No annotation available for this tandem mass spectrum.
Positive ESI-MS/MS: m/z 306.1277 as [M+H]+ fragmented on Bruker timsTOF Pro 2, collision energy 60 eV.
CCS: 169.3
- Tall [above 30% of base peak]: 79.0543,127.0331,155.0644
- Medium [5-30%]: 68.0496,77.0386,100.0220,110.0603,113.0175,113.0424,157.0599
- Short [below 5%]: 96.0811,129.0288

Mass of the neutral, [M+H]+ basis: 306.1277 - 1.0073 = 305.1204 Da
Taking C15H19N3O2S from the 40 candidates at 10 ppm (+2.1 ppm error, RDBE 8).
Consistent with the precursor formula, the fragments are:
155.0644 C7H11N2S+, loss of C8H9NO2
127.0331 C5H7N2S+, loss of C10H13NO2
113.0175 C4H5N2S+, loss of C11H15NO2
110.0603 C6H8NO+, loss of C9H12N2OS
68.0496 C4H6N+, loss of C11H14N2O2S
Taken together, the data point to Cc1noc(C)c1CCC(=O)Nc1nc2c(s1)CCCC2 (C15H19N3O2S).
